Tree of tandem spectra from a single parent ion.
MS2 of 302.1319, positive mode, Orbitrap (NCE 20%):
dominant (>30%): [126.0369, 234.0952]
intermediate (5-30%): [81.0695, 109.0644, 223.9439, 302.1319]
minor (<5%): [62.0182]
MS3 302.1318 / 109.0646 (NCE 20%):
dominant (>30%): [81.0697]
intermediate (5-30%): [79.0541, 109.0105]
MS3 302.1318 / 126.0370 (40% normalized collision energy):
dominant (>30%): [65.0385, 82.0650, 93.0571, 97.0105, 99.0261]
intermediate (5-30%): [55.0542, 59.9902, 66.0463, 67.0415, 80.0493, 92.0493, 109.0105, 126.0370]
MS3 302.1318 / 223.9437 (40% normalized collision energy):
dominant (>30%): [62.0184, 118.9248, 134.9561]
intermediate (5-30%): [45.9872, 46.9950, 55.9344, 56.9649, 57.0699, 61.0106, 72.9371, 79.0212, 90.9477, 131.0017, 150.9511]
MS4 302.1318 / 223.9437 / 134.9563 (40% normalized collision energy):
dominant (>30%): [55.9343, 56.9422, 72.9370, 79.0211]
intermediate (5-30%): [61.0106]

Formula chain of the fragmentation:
C16H20N3OS+, minus C9H11N3S gives C7H9O+
C16H20N3OS+, minus C10H12N2O gives C6H8NS+
Adduct	[M+H]+
Formula	C16H19N3OS
Smiles	O=C(NCC(c1ccsc1)n1cccn1)C1CC=CCC1
